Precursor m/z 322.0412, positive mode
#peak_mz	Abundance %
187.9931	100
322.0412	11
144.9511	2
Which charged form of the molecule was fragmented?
[M+H]+
Elemental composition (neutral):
C14H12ClN3O2S
Sum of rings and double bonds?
10
Structural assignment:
O=C(NCCn1cc(-c2ccoc2)cn1)c1ccc(Cl)s1
Instrument:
Orbitrap ID-X
Collision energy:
NCE 20%
